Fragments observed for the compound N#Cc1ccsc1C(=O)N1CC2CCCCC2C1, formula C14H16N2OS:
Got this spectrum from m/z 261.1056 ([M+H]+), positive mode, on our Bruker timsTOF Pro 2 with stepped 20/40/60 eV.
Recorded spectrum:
261.1061  100 <C14H17N2OS+>, 165.0120  6 <C7H5N2OS+>, 153.0121  4 <C6H5N2OS+>, 137.9878  7, 135.9856  92 <C6H2NOS+>, 124.1123  2 <C8H14N+>, 109.1016  4 <C8H13+>, 107.9905  5 <C5H2NS+>, 81.0703  3 <C6H9+>, 67.0546  5 <C5H7+>, 64.0187  3
CCS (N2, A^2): 158.5
